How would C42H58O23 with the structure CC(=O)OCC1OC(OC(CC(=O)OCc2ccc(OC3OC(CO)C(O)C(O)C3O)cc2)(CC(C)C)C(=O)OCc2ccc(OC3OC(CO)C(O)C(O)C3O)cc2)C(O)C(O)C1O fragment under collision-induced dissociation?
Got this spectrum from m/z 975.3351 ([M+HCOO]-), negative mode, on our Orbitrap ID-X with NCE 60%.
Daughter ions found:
TALL, > 30 %	127.0758, 153.0550
MEDIUM, 5–30 %	59.0133 [C2H3O2-], 73.0289 [C3H5O2-], 109.0653, 123.0445, 138.0316 [C7H6O3-], 171.0655 [C8H11O4-]
